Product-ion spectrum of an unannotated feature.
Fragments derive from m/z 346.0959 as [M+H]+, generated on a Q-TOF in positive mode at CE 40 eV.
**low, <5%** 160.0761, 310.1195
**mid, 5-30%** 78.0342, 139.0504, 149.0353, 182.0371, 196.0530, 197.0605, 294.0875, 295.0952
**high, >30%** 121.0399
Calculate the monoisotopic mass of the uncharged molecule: 345.0880. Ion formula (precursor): C17H17ClN3O3+. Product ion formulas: 295.0952 C16H13N3O3+; 182.0371 C9H9ClNO+; 149.0353 C7H5N2O2+; 121.0399 C6H5N2O+; 78.0342 C5H4N+. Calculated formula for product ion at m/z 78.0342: C5H4N+. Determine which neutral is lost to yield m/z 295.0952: CH4Cl. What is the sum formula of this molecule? C17H16ClN3O3. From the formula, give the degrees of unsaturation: 11. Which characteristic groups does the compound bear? amide; methoxy; benzene ring; pyridine; aryl chloride. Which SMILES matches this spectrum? COc1ccc(Cl)c2c1N(C(=O)c1ccc(C(N)=O)cn1)CCC2.
